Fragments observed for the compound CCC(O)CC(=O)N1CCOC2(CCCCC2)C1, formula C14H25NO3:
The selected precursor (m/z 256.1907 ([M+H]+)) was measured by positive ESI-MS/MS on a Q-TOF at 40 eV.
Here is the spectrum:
HIGH, over 30%: 95.0857,156.1389
MID, 5 to 30%: 67.0544,74.0602,93.0699,127.0762,83.0491,70.0287
LOW, up to 5%: 88.0390,154.1235,113.0974,144.1025,238.1804,91.0544
